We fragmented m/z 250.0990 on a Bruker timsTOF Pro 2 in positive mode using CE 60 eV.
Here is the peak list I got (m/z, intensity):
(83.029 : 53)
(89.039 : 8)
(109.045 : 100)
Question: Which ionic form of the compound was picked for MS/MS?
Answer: [M+H]+
Question: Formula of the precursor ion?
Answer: C12H13FN3O2+
Question: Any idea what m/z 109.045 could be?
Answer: C7H6F+
Question: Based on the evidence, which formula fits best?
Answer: C12H12FN3O2
Question: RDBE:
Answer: 8
Question: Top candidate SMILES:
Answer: n1nn(Cc2ccc(F)cc2)c(CC)c1C(=O)O
